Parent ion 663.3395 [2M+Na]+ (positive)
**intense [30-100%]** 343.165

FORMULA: C18H20N6
RDBE: 12
INSTRUMENT: Bruker timsTOF Pro 2
COLLISION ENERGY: stepped 20/40/60 eV
CCS: 265.0
